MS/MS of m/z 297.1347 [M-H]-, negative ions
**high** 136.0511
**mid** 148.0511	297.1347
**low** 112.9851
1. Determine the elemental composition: C16H18N4O2
2. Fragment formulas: 148.0511 C7H6N3O-, 136.0511 C6H6N3O-
3. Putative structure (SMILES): c1(C(=O)NNCCC(=O)NCc2ccccc2)ccncc1
4. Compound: Nialamide
5. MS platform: Orbitrap ID-X
6. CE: NCE 15
